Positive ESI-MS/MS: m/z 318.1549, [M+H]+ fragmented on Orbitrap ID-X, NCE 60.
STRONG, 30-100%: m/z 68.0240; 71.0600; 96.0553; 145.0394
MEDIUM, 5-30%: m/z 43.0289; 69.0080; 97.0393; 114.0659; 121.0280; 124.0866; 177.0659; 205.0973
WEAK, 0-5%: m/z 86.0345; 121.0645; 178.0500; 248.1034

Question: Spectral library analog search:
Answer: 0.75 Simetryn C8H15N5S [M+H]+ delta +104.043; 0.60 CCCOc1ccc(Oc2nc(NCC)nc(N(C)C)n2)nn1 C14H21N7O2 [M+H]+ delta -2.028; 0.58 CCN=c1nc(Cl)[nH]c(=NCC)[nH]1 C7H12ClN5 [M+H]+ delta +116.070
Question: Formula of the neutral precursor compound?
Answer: C15H19N5O3
Question: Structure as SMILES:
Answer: CCNc1nc(NCC)nc(Oc2ccc(C(=O)OC)cc2)n1
